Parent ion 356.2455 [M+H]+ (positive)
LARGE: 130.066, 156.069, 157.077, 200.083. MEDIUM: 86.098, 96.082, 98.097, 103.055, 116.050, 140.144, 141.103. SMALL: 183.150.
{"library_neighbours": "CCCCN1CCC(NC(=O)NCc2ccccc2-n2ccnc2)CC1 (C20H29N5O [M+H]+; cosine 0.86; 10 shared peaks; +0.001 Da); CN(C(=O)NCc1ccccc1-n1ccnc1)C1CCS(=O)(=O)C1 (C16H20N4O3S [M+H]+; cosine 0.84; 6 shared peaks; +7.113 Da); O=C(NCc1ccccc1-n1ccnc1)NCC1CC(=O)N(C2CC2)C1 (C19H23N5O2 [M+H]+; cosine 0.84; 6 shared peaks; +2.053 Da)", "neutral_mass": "355.2372", "formula": "C20H29N5O", "groups": "tertiary amine; urea; benzene ring; piperidine; imidazole", "smiles": "CC(C)N1CCCC(CNC(=O)NCc2ccccc2-n2ccnc2)C1", "instrument": "Bruker timsTOF Pro 2", "collision_energy": "60 eV", "ccs": "181.4"}
